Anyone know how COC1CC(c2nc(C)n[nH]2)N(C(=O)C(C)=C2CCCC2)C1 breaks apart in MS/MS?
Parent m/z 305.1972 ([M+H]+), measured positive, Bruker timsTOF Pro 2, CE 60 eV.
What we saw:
67.056:83[C5H7+] 68.051:22[C4H6N+] 77.040:86[C6H5+] 79.055:42[C6H7+] 80.064:29[C6H8+] 84.057:240[C3H6N3+] 91.055:75[C7H7+] 93.071:190[C7H9+] 95.087:999[C7H11+] 110.072:33[C5H8N3+] 123.082:38[C8H11O+] 134.072:137[C7H8N3+]
